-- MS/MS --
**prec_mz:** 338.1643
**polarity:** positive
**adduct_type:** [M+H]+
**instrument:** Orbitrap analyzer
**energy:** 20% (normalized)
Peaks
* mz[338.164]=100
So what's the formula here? C15H23N5O2S
